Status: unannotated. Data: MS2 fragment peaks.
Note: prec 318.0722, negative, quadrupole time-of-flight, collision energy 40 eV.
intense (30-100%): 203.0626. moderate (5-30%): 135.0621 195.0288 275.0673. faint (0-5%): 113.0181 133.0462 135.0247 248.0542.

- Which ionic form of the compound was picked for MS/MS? [M-H]-
- Neutral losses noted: CHNO (isocyanic acid) to 275.0673
- Anyone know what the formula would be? C15H14FN3O2S
- Substructure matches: amide, benzene ring, thiazole, aryl fluoride
- Output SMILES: NC(=O)Cc1csc(NC(=O)C2(c3ccc(F)cc3)CC2)n1
